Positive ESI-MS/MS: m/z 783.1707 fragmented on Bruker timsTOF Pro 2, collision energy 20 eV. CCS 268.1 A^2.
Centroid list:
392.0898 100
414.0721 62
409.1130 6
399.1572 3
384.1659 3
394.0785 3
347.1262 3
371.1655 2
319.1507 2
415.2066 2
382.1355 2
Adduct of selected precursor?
[2M+H]+
Neutral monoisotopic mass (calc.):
391.0802
Elemental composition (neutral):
C18H15F2N3O3S
